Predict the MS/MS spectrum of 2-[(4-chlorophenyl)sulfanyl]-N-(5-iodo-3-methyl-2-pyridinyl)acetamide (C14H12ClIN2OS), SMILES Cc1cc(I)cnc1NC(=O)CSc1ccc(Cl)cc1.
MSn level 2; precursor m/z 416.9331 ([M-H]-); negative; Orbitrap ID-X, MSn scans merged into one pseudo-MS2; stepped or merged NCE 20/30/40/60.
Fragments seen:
Big peaks (>30%): 126.9049 142.9725. Mid-size peaks (5-30%): 71.9675 156.9882 182.9670 232.9575 416.9323.
